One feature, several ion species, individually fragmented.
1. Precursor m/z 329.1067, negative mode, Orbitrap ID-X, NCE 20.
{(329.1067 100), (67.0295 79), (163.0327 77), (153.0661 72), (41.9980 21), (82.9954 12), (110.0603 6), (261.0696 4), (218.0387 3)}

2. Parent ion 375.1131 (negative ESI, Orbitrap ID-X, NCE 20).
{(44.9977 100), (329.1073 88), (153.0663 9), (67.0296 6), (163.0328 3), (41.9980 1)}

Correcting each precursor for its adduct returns 330.1140 from 329.1067 as [M-H]-; 330.1149 from 375.1131 as [M+HCOO]-.
Candidate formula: C16H18N4O2S
Which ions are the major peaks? from the [M+HCOO]- precursor, 329.1073 C16H17N4O2S-; 163.0328 C8H7N2S-; 153.0663 C7H9N2O2-; 67.0296 C3H3N2-
Resolved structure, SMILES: Cc1noc(C)c1CC(=O)NCC(c1cccs1)n1cccn1
